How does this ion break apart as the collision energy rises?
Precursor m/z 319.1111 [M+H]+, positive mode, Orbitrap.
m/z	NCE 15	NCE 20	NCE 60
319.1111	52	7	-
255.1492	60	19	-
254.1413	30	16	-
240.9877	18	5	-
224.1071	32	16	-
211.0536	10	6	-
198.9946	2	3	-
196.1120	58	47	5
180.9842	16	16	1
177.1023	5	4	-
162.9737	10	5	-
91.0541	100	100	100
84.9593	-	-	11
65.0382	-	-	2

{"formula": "C16H18N2O3S", "smiles": "CNC(=O)Cc1ccc(NS(=O)(=O)Cc2ccccc2)cc1"}
